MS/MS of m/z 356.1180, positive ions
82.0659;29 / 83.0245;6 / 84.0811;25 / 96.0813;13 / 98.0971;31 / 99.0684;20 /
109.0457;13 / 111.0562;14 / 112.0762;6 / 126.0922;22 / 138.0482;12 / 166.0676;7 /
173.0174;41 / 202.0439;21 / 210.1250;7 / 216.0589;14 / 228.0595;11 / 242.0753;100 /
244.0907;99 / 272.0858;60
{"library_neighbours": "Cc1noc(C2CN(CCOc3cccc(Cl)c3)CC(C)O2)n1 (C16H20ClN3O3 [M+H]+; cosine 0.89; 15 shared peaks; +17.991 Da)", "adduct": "[M+H]+", "neutral_mass": "355.1099", "candidate_formulas": "C9H19ClFN9OS (+0.4 ppm), C16H19ClFN3O3 (+2.3 ppm), C10H20ClFN7O2P (+5.2 ppm), C12H15ClFN9O (+9.9 ppm); 87 CHNOPSFCl formulas within 10 ppm", "formula": "C16H19ClFN3O3", "precursor_ion": "C16H20ClFN3O3+", "name": "(2R,6R)-4-[2-(2-chloro-4-fluorophenoxy)ethyl]-2-methyl-6-(3-methyl-1,2,4-oxadiazol-5-yl)morpholine", "smiles": "O1C(C)CN(CCOc2ccc(F)cc2Cl)CC1c1nc(C)no1", "instrument": "Bruker timsTOF Pro 2", "collision_energy": "40 eV", "ccs": "183.4"}
